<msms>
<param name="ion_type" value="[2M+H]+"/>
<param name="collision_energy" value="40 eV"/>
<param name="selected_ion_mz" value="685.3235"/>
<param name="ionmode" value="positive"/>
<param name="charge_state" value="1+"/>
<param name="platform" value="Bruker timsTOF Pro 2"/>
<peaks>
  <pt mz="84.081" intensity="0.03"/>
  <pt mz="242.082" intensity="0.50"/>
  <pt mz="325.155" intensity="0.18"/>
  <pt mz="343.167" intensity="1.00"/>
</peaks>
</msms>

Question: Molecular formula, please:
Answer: C19H22N2O4
Question: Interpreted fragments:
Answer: 343.167 C19H23N2O4+, 325.155 C19H21N2O3+, 242.082 C14H12NO3+
Question: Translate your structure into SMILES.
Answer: CCc1ccc(C(=O)Nc2cccc(C(=O)N3CCCC(O)C3)c2)o1
